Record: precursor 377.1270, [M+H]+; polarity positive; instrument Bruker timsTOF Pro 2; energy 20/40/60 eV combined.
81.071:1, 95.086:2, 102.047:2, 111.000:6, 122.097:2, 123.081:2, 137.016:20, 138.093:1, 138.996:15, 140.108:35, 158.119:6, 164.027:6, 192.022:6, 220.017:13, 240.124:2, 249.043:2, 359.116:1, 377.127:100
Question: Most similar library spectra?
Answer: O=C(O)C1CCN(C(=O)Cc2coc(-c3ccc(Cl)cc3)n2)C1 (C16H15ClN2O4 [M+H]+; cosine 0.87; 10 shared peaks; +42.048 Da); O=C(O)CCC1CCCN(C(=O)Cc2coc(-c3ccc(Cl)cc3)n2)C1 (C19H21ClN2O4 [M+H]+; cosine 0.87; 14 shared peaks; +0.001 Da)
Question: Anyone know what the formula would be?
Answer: C19H21ClN2O4
Question: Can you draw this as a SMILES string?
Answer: O=C(O)CCC1CCCCN1C(=O)Cc1coc(-c2ccc(Cl)cc2)n1
